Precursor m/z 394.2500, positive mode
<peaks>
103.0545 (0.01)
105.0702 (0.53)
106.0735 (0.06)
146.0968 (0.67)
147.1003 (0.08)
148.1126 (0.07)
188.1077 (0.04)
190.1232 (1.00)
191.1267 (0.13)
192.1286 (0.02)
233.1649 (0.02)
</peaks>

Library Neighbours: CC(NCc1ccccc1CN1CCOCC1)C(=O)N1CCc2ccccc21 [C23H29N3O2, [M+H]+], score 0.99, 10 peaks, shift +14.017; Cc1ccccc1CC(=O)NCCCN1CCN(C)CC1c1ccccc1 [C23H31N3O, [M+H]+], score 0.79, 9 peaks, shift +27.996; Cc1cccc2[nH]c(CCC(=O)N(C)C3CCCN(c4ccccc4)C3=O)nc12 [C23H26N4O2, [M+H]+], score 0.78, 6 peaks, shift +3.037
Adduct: [M+H]+
Neutral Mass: 393.2416
Formula: C24H31N3O2
Precursor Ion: C24H32N3O2+
Rdbe: 11
Groups: amide, secondary amine, tertiary amine, benzene ring, morpholine
Smiles: c1cccc(CNC(C)C(=O)N2CCCc3ccccc32)c1CN1CCOCC1
Instrument: Bruker timsTOF Pro 2
Collision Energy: 40 eV
Ccs: 194.3
